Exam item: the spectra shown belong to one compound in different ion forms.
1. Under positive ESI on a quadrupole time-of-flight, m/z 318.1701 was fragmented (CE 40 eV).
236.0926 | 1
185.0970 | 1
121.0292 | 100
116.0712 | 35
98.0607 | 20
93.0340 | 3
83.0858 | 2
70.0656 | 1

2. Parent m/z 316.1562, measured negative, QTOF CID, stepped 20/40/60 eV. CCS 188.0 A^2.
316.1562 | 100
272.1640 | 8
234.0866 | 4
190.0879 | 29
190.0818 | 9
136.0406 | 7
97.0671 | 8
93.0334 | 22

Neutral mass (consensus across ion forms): 317.1628 from 318.1701 as [M+H]+, 317.1635 from 316.1562 as [M-H]-
Question: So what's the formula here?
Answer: C18H23NO4
Question: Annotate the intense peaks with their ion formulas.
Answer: from the [M+H]+ precursor, 121.0292 C7H5O2+; 116.0712 C5H10NO2+; 98.0607 C5H8NO+
Question: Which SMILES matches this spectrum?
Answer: C(=O)(c1ccccc1OC1CCCCC1)N1CCC(C(=O)O)C1
Question: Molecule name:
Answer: 1-[2-(cyclohexyloxy)benzoyl]pyrrolidine-3-carboxylic acid
